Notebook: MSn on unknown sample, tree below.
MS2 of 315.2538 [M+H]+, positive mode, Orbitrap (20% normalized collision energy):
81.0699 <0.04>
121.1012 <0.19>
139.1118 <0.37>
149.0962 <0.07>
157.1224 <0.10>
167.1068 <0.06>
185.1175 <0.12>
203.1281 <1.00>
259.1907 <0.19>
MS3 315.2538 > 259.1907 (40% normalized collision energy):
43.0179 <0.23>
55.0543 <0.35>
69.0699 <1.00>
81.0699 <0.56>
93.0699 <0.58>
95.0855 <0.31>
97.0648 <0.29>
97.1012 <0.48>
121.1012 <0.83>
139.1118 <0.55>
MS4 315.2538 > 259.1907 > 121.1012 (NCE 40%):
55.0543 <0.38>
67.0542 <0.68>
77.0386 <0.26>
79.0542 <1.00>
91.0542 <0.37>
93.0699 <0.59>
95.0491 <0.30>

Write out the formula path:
C18H35O4+ -(C4H8)-> C14H27O4+ -(C5H14O4)-> C9H13+
Formula	C18H34O4
Class	Fatty Acyls / Fatty acid esters
Smiles	CCCCOC(=O)CCCCCCCCC(=O)OCCCC
Name	Dibutyl sebacate
